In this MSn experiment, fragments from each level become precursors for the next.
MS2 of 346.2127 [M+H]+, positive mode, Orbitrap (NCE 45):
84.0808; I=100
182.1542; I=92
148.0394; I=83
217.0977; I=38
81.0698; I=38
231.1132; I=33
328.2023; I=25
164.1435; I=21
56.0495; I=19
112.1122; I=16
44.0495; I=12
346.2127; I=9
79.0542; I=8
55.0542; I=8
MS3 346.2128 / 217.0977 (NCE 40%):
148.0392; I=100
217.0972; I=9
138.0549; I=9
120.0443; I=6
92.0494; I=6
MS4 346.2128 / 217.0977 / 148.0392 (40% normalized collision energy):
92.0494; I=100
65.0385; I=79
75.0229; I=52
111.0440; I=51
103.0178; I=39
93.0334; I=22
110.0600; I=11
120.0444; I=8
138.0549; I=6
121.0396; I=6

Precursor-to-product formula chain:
C19H28N3O3+, minus C7H15NO gives C12H13N2O2+, minus C4H7N gives C8H6NO2+
- Top-ranked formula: C19H27N3O3
- Which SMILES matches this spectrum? C1(NC(=O)c2cccc(C(N)=O)c2)CCN(C2CCCCC2O)CC1
